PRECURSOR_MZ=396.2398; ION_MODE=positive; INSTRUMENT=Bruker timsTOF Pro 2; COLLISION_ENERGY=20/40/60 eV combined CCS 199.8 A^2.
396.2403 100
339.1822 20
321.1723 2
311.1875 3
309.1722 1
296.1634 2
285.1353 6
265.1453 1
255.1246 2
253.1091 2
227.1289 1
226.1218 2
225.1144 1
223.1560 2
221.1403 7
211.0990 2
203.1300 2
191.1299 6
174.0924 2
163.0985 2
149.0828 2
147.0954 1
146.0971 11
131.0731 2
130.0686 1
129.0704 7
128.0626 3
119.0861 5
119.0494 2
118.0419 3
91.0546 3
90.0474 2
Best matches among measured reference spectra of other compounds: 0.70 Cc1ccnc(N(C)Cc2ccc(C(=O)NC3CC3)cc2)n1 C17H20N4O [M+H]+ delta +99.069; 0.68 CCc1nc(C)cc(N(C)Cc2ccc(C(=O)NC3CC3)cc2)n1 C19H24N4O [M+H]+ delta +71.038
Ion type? [M+H]+
So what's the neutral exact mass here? 395.2321
Q: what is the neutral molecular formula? C22H29N5O2
Assign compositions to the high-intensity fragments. 339.1822 C19H23N4O2+; 311.1875 C18H23N4O+; 221.1403 C11H17N4O+; 191.1299 C10H15N4+; 146.0971 C10H12N+; 118.0419 C6H4N3+
Is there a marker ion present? 91.0546 = benzyl/tropylium
Present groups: amide; alcohol; benzene ring; piperidine; pyrimidine
Any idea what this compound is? N-cyclopropyl-4-[({6-[3-(hydroxymethyl)piperidin-1-yl]pyrimidin-4-yl}(methyl)amino)methyl]benzamide
Compound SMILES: CN(Cc1ccc(C(=O)NC2CC2)cc1)c1cc(N2CCCC(CO)C2)ncn1
